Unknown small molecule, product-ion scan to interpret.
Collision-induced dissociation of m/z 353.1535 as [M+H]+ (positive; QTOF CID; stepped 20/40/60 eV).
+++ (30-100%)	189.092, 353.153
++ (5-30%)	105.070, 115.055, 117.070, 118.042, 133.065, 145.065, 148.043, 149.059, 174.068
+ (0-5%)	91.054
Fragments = 189.092 C12H13O2+; 174.068 C11H10O2+; 149.059 C9H9O2+; 148.043 C5H10NO2S+; 117.070 C9H9+
Formula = C17H24N2O4S
Rdbe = 7
Smiles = O=S1(=O)CCCN1CCN1CCCC1c1cccc2c1OCCO2
